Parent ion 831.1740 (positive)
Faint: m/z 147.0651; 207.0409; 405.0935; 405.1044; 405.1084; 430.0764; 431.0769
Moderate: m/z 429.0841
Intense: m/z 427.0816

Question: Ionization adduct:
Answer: [2M+Na]+
Question: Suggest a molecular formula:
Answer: C19H15F3N4OS
Question: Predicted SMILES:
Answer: O=C(NC1(c2cccc(C(F)(F)F)c2)CCC1)c1cnc(-c2ncccn2)s1
Question: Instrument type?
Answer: Bruker timsTOF Pro 2
Question: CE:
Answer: 60 eV
Question: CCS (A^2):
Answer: 266.2
